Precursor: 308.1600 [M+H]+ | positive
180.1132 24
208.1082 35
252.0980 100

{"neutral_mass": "307.1532", "candidate_formulas": "C10H22ClN7O2 (+1.2 ppm), C15H21N3O4 (-1.6 ppm), C10H21F4N3O3 (+2.7 ppm), C15H24ClF2NO (+4.2 ppm), C14H24F2NO2P (+4.7 ppm); 9 CHNOPSFCl formulas within 5 ppm", "formula": "C15H21N3O4", "fragments": "252.0980 C11H14N3O4+; 208.1082 C10H14N3O2+; 180.1132 C9H14N3O+", "groups": "lactam, methoxy, carbamate, pyridine, piperazine", "smiles": "COc1cc(N2CCN(C(=O)OC(C)(C)C)CC2=O)ccn1", "name": "Tert-butyl 4-(2-methoxypyridin-4-yl)-3-oxopiperazine-1-carboxylate", "instrument": "Orbitrap ID-X", "collision_energy": "NCE 30"}
